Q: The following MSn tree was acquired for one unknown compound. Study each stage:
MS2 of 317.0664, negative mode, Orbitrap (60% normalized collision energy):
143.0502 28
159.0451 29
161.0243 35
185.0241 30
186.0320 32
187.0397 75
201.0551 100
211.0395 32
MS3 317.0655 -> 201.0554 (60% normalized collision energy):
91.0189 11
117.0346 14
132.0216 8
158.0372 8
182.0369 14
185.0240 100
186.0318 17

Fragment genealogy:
C16H13O7- -(C4H4O4)-> C12H9O3-
{"adduct": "[M-H]-", "formula": "C16H14O7", "np_class": "Polyketides / Naphthalenes", "smiles": "CC1OC(CC(=O)O)CC23OC12C(=O)c1c(O)cccc1C3=O", "name": "Nanaomycin E"}
